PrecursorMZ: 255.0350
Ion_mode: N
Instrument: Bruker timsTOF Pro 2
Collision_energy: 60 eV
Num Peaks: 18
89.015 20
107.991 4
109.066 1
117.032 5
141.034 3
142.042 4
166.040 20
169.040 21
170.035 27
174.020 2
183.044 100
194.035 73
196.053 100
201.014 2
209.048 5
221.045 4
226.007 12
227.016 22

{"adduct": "[M-H]-", "formula": "C12H8N4OS", "smiles": "O=c1[nH]c(C=Cc2cncs2)nc2cnccc12"}
